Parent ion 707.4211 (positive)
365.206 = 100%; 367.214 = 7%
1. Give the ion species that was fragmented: [2M+Na]+
2. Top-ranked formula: C18H26N6O
3. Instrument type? Bruker timsTOF Pro 2
4. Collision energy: 20 eV
5. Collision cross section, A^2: 272.6
